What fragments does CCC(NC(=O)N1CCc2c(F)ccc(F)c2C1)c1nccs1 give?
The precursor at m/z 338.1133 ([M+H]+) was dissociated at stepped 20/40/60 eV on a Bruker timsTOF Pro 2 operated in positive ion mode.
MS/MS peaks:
**major, > 30 %** 126.038 [C6H8NS+]; 169.044; 170.078 [C9H10F2N+]
**moderate, 5–30 %** 98.006 [C4H4NS+]; 128.034; 153.051 [C9H7F2+]
**minor, ≤ 5 %** 133.045 [C9H6F+]; 171.040; 178.047 [C10H6F2N+]; 196.057 [C10H8F2NO+]; 338.114 [C16H18F2N3OS+]
Collision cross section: 176.4
